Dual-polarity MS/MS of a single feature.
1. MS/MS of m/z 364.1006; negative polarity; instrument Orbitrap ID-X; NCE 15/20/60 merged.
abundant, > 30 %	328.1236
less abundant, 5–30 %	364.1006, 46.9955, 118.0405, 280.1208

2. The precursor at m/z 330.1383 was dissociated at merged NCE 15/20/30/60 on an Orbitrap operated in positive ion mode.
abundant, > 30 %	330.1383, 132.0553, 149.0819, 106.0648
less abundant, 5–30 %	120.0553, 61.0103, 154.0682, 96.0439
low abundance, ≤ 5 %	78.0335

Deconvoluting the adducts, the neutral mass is 329.1312 from 364.1006 as [M+Cl]-; 329.1310 from 330.1383 as [M+H]+.
Formula: C16H19N5OS. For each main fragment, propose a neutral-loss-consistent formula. from the [M+H]+ precursor, 149.0819 C7H9N4+, 132.0553 C7H6N3+, 120.0553 C6H6N3+, 106.0648 C7H8N+, 61.0103 C2H5S+. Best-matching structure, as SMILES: n12ccccc1nnc2CNC(=O)C(CCSC)n1cccc1.
